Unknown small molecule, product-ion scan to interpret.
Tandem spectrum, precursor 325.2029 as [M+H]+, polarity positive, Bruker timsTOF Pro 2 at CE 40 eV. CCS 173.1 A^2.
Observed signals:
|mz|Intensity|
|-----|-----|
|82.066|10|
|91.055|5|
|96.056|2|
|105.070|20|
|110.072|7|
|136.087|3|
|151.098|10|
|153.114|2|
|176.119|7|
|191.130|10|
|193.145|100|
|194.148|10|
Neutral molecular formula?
C19H24N4O
Canonical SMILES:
O=C(CCc1ccccc1)N1CCC(c2nncn2C2CC2)CC1
